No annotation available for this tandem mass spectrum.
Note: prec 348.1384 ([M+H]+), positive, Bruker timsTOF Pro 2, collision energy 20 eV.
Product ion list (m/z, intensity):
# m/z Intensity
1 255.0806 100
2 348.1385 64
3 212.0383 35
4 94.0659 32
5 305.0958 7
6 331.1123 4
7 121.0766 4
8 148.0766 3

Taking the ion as [M+H]+, the neutral mass is 348.1384 - 1.0073 = 347.1311 Da.
Of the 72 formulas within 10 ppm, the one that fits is C17H21N3O3S (+2.2 ppm, RDBE 9).
Fragments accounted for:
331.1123 C17H19N2O3S+, loss of ammonia (H3N)
305.0958 C15H17N2O3S+, loss of C2H5N
255.0806 C11H15N2O3S+, loss of C6H7N
212.0383 C9H10NO3S+, loss of C8H12N2
148.0766 C9H10NO+, loss of C8H12N2O2S
121.0766 C7H9N2+, loss of C10H13NO3S
94.0659 C6H8N+, loss of C11H14N2O3S
Putative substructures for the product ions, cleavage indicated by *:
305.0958 *S(=O)(=O)c1ccc(C(=O)N2CCn3cccc3C2C)cc1
212.0383 *C(=O)c1ccc(S(=O)(=O)N(C)C)cc1
121.0766 *C1c2cccn2CCN1*
We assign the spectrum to N,N-dimethyl-4-{1-methyl-1H,2H,3H,4H-pyrrolo[1,2-a]pyrazine-2-carbonyl}benzene-1-sulfonamide, formula C17H21N3O3S, SMILES c1cc2n(c1)CCN(C(=O)c1ccc(S(=O)(=O)N(C)C)cc1)C2C.
The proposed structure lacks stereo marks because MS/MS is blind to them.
